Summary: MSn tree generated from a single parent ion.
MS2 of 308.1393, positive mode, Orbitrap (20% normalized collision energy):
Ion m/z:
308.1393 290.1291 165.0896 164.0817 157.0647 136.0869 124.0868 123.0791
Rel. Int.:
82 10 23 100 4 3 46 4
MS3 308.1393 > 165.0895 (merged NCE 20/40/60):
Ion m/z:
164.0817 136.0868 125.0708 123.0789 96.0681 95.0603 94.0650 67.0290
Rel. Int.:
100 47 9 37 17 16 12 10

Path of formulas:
C18H18N3O2+ -(C10H7O)-> C8H11N3O+
1. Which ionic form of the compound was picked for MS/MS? [M+H]+
2. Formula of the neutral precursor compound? C18H17N3O2
3. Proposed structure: Cc1cc(C)nc(NC(=O)COc2ccc3ccccc3c2)n1
